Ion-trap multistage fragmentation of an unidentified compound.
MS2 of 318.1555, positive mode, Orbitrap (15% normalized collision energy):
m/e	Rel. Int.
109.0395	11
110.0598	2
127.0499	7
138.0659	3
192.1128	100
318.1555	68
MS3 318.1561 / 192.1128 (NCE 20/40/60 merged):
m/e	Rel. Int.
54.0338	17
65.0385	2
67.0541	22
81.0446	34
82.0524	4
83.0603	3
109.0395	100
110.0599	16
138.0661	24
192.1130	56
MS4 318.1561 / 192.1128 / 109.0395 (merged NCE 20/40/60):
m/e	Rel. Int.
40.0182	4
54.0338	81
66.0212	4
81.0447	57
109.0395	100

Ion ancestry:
C15H20N5O3+, minus C5H6N2O2 gives C10H14N3O+, minus C5H9N gives C5H5N2O+
- What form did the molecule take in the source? [M+H]+
- Neutral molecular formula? C15H19N5O3
- Connectivity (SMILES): c1ncc(C(=O)N2CCC(Oc3ncc(OC)cn3)CC2)n1C
